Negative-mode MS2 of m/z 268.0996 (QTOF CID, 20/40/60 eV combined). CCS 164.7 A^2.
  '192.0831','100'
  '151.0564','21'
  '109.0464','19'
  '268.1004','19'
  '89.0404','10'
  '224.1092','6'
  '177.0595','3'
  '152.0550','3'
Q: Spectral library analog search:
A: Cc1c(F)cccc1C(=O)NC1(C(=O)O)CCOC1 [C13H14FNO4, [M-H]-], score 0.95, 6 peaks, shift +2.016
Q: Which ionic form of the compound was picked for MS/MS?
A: [M-H]-
Q: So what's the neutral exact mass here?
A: 269.1063
Q: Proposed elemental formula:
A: C13H16FNO4
Q: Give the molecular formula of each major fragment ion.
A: 224.1092 C12H15FNO2-, 192.0831 C11H11FNO-, 177.0595 C10H8FNO-, 109.0464 C7H6F-
Q: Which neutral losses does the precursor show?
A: CO2 (carbon dioxide) to 224.1092
Q: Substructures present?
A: carboxylic acid, amide, methoxy, benzene ring, aryl fluoride
Q: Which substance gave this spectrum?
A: 2-[(3-fluoro-5-methylphenyl)formamido]-3-methoxy-2-methylpropanoic acid
Q: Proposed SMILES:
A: COCC(C)(NC(=O)c1cc(C)cc(F)c1)C(=O)O
